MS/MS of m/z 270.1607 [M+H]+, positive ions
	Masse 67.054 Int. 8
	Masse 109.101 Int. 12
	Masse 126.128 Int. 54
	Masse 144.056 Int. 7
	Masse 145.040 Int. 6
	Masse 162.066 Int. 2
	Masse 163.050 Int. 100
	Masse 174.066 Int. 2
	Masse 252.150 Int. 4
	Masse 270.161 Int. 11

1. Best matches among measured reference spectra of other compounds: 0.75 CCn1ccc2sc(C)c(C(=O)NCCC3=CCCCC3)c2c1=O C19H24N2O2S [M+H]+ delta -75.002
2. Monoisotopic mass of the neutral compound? 269.1528
3. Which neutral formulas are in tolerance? C16H19N3O (+2.3 ppm), C14H24NO2P (-3.9 ppm), C8H23N5O3S (+4.7 ppm); 6 CHNOPSFCl formulas within 5 ppm
4. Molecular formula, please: C16H19N3O
5. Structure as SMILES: O=C(c1c[nH]c2cccnc12)N1CCCC1C1CCC1
6. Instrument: Orbitrap ID-X
7. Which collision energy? 30% (normalized)
